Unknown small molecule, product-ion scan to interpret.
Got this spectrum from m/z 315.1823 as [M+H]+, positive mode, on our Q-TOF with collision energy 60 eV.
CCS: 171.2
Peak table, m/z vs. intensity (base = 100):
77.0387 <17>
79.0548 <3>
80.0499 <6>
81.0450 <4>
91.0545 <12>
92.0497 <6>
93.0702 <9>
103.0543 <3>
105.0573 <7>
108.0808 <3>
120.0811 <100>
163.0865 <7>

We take [M+H]+, so the intact neutral weighs 315.1823 - 1.0073 = 314.1750 Da.
Accurate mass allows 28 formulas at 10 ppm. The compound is C17H22N4O2 (+2.4 ppm, 9 rings plus double bonds).
Identify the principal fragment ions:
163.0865 C9H11N2O+, loss of C8H12N2O
120.0811 C8H10N+, loss of C9H13N3O2
105.0573 C7H7N+, loss of C10H16N3O2
91.0545 C7H7+, loss of C10H16N4O2
77.0387 C6H5+, loss of C11H18N4O2
Matched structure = (2R,3R)-N-[(4,6-dimethylpyridin-3-yl)methyl]-2-(1H-pyrazol-4-yl)oxane-3-carboxamide, C17H22N4O2, Cc1cc(C)c(CNC(=O)C2CCCOC2c2cn[nH]c2)cn1
